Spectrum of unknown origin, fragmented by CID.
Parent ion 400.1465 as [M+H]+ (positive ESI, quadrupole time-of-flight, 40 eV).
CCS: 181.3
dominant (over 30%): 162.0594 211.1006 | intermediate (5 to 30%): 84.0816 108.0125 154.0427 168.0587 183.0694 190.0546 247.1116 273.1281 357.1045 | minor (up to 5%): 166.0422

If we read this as [M+H]+, the neutral should be 400.1465 - 1.0073 = 399.1392 Da.
133 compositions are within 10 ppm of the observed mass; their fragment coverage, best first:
C18H24Cl2FN5 -0.1 ppm, 100%
C21H19F2N3O3 -0.6 ppm, 100%
C17H18FN9S +0.6 ppm, 100%
C25H22NO2P +1.0 ppm, 100%
C18H26ClN3O3S +2.2 ppm, 100%
Same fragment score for C18H26ClN3O3S and C18H24Cl2FN5; reported formula C18H26ClN3O3S (error +2.2 ppm, RDBE 7).
Product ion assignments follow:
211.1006 C11H16ClN2+, loss of C7H11NO3S
190.0546 C7H12NO3S+, loss of C11H15ClN2
162.0594 C6H12NO2S+, loss of C12H15ClN2O
108.0125 C2H6NO2S+, loss of C16H21ClN2O
84.0816 C5H10N+, loss of C13H17ClN2O3S; tetrahydropyridinium (piperidine type)
Compound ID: 1-(2-chlorophenyl)-4-(1-methanesulfonylpiperidine-4-carbonyl)-1,4-diazepane; molecular formula C18H26ClN3O3S; SMILES CS(=O)(=O)N1CCC(C(=O)N2CCCN(c3ccccc3Cl)CC2)CC1
